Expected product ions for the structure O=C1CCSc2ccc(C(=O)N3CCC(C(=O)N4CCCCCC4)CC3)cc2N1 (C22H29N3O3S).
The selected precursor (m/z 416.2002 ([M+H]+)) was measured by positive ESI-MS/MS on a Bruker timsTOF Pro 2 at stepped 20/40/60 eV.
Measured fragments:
mass_to_charge: [206.0278,416.2023,178.0329,151.0224,152.0187,122.0072,150.0380,136.0223,100.1131,193.1704]
int: [100.0,74.7,10.1,5.1,4.1,4.0,3.3,3.2,2.8,2.7]
ann: ["C10H8NO2S+","C22H30N3O3S+","C9H8NOS+","C8H7OS+","C7H6NOS+","C6H4NS+","C8H8NS+","C7H6NS+","C6H14N+","C12H21N2+"]
